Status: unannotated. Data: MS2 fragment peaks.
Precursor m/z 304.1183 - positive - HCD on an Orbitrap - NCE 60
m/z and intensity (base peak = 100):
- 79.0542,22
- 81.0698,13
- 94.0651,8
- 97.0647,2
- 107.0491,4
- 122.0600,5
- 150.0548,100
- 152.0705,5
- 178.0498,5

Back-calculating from [M+H]+, 304.1183 - 1.0073 yields a neutral mass of 303.1110 Da.
Formula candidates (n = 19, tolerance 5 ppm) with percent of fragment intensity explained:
C9H17N7O3S -1.1 ppm, 100%
C16H17NO5 +1.2 ppm, 100%
C14H19F2NO2S +1.9 ppm, 100%
C13H18FNO6 -2.6 ppm, 97%
C10H18N5O4P +4.6 ppm, 100%
Rather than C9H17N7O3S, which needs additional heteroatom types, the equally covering C16H17NO5 is selected (+1.2 ppm, RDBE 9).
Candidate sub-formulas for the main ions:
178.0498 C9H8NO3+, loss of C7H10O2
152.0705 C8H10NO2+, loss of C8H8O3
150.0548 C8H8NO2+, loss of C8H10O3
122.0600 C7H8NO+, loss of C9H10O4
94.0651 C6H8N+, loss of C10H10O5
81.0698 C6H9+, loss of C10H9NO5
79.0542 C6H7+, loss of C10H11NO5
Rough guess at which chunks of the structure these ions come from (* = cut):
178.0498 *C(=O)Nc1cc2c(cc1C)OCO2
152.0705 *Nc1cc2c(cc1C)OCO2
150.0548 *Nc1cc2c(cc1C)OCO2
122.0600 *NC(=O)C1CC=CCC1*
Taken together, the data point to Cc1cc2c(cc1NC(=O)C1CC=CCC1C(=O)O)OCO2 (C16H17NO5).
